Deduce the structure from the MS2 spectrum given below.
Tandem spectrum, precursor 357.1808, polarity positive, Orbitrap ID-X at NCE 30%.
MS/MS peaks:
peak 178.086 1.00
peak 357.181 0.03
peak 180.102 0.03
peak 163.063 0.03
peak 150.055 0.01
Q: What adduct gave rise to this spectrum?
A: [M+H]+
Q: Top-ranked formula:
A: C20H24N2O4
Q: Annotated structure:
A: COc1ccc(C(C)=NN=C(C)c2ccc(OC)cc2OC)c(OC)c1
